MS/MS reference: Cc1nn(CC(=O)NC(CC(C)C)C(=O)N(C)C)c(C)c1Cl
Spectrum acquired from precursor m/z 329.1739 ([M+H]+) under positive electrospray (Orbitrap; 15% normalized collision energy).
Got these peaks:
- >30%: 256.121	284.116	46.065
- 5-30%: 329.173
